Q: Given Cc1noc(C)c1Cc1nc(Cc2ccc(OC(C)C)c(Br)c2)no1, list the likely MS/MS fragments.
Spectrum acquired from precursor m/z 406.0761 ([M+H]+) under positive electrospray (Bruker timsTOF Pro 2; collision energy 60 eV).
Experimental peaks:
intense, >30%: 184.960 [C7H6BrO+]. moderate, 5-30%: 68.051 [C4H6N+] 77.039 [C6H5+] 78.048 105.034 110.061 [C6H8NO+] 148.064. faint, <5%: 106.042.
CCS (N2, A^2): 181.1
